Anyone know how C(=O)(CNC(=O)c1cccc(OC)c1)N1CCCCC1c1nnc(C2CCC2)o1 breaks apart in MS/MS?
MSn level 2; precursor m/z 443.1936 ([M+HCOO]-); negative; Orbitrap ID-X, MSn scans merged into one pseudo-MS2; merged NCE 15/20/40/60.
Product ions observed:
41.9982 15
44.9977 98
98.0607 35
99.0447 3
150.0556 8
151.0394 6
246.1242 2
298.1195 12
315.1460 19
397.1884 100
